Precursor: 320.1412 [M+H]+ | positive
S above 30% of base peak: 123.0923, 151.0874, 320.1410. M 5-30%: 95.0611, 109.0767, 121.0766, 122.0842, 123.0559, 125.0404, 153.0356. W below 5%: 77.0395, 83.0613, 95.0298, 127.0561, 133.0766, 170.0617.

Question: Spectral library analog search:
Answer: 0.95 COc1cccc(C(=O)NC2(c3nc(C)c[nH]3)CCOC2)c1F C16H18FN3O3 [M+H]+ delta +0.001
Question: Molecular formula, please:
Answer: C16H18FN3O3
Question: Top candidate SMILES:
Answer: COc1cc(C(=O)NC2(c3nc(C)c[nH]3)CCOC2)ccc1F
Question: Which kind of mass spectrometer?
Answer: Bruker timsTOF Pro 2
Question: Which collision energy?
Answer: 20/40/60 eV combined
Question: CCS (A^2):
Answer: 177.7
